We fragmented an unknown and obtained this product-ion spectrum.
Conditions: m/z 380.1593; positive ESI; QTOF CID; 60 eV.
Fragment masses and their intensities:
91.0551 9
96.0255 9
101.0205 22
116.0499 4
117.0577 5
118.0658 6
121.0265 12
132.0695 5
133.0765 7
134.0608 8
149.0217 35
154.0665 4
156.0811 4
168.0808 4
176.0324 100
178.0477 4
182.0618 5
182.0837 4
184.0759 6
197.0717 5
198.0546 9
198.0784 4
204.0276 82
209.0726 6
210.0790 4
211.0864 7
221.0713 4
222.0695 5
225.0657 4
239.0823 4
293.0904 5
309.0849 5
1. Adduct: [M+H]+
2. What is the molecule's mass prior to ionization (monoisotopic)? 379.1508
3. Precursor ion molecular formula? C19H21F3N3O2+
4. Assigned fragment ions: 211.0864 C13H11N2O+; 204.0276 C8H5F3NO2+; 176.0324 C7H5F3NO+; 133.0765 C8H9N2+; 101.0205 C2H4F3O+
5. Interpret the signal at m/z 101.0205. C2H4F3O+
6. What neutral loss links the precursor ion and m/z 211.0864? C6H10F3NO
7. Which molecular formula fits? C19H20F3N3O2
8. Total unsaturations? 10
9. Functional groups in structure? amide; tertiary amine; benzene ring; pyridine; trifluoromethyl
10. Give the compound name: N-(2-propyl-2,3-dihydro-1H-isoindol-4-yl)-2-(2,2,2-trifluoroethoxy)pyridine-4-carboxamide
11. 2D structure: CCCN1Cc2cccc(NC(=O)c3ccnc(OCC(F)(F)F)c3)c2C1
